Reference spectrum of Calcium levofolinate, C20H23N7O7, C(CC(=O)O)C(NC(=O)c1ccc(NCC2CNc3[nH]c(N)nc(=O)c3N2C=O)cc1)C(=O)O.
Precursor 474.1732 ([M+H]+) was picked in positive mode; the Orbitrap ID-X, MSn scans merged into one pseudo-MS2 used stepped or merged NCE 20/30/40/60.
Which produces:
65.0385 147
92.0494 103 C6H6N+
120.0443 420 C7H6NO+
134.0600 87 C8H8NO+
152.0565 66 C5H6N5O+
165.0645 82 C6H7N5O+
166.0723 567 C6H8N5O+
167.0437 141 C5H5N5O2+
180.0879 201 C7H10N5O+
208.0828 330 C8H10N5O2+
299.1249 228 C14H15N6O2+
327.1197 999 C15H15N6O3+
